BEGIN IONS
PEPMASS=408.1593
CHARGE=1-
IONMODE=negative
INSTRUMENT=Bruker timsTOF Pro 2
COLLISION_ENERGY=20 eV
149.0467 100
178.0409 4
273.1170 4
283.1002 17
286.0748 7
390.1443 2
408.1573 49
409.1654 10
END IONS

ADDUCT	[M-H]-
CANDIDATE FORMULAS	C22H23F4NO2 (+0.2 ppm), C20H20FN7O2 (+0.8 ppm), C19H27F4NO2S (-8.0 ppm), C25H28ClNS (+8.5 ppm); 123 CHNOPSFCl formulas within 10 ppm
FORMULA	C20H20FN7O2
FRAGMENTS	286.0748 C13H9FN5O2-; 149.0467 C6H5N4O-
NAME	6-fluoro-4-{2-[5-(1-methyl-1H-pyrazol-4-yl)-1,2,4-oxadiazol-3-yl]azepane-1-carbonyl}-1H-1,3-benzodiazole
SMILES	Cn1cc(-c2nc(C3CCCCCN3C(=O)c3cc(F)cc4[nH]cnc34)no2)cn1
